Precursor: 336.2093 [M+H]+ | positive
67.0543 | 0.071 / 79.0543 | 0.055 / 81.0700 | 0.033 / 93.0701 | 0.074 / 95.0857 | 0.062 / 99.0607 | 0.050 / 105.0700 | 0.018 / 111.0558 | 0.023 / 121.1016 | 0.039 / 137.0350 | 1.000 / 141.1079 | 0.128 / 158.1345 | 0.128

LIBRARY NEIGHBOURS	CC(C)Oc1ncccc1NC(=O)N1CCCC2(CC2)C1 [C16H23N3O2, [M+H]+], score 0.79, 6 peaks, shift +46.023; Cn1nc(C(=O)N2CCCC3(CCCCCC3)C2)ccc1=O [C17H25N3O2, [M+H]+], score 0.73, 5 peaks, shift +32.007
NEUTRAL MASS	335.2009
CANDIDATE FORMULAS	C11H26FN9S (+1.3 ppm), C17H31ClFNO2 (-2.1 ppm), C18H26FN3O2 (+3.3 ppm); 10 CHNOPSFCl formulas within 5 ppm
FORMULA	C18H26FN3O2
FRAGMENTS	158.1345 C9H17FN+, 141.1079 C9H14F+, 137.0350 C6H5N2O2+, 93.0701 C7H9+, 67.0543 C5H7+
SMILES	CC(C)Oc1cnccc1NC(=O)N1C2CCC1CC(CCF)C2
INSTRUMENT	Orbitrap ID-X
COLLISION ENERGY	NCE 60
